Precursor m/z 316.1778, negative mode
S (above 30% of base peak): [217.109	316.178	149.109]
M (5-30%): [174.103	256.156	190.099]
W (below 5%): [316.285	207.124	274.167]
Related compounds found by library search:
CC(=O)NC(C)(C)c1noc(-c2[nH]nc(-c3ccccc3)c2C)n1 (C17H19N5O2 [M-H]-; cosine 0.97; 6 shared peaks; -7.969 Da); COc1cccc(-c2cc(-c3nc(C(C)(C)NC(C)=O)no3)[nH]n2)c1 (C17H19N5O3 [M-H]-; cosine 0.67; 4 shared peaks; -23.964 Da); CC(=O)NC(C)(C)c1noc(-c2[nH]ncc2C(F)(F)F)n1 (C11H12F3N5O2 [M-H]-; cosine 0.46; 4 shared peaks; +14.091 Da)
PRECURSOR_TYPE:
[M-H]-
What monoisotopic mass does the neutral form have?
317.1852
What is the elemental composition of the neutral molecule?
C16H23N5O2
Which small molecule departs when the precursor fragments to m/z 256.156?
C2H4O2
Structure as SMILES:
CC(=O)NC(C)(C)c1noc(-c2cc(C3CCCCC3)n[nH]2)n1
Which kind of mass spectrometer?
Bruker timsTOF Pro 2
Energy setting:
20/40/60 eV combined
CCS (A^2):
190.6
